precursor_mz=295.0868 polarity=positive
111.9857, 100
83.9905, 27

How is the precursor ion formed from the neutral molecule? [M+H]+
exact_mass_neutral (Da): 294.0787
Formula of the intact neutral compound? C12H14N4O3S
Q: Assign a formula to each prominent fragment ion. 111.9857 C4H2NOS+, 83.9905 C3H2NS+
Structure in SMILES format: c1scnc1C(=O)N1CC(OC)CC1c1nc(C)no1
Instrument: Bruker timsTOF Pro 2
CE: 60 eV
Collision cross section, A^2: 161.9
